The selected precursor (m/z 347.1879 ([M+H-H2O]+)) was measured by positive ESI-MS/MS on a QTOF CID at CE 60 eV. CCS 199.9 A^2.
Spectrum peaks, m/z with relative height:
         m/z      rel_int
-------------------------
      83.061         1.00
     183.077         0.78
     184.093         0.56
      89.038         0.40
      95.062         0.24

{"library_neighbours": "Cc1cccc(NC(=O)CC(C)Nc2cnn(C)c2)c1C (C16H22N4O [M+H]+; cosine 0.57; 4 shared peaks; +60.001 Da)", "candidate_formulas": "C15H30Cl2N6 (+0.8 ppm), C21H24N4O2 (+3.5 ppm), C18H28ClF3N2 (+5.2 ppm); 46 CHNOPSFCl formulas within 10 ppm", "formula": "C21H24N4O2", "groups": "secondary amine, benzene ring, pyridine, imidazole", "smiles": "Cc1cc(CNC2CCOC2c2nccn2C)ccc1Oc1cccnc1"}
